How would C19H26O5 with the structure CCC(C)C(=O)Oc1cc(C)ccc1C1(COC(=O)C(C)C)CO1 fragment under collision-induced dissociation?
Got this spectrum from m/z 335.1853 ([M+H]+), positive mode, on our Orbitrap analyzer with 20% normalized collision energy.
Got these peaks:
strong (>30%): 145.0646 [C10H9O+]
medium (5-30%): 57.0697 [C4H9+]
weak (<5%): 43.0542 [C3H7+] 71.0489 [C4H7O+] 85.0645 [C5H9O+] 163.0753 [C10H11O2+]
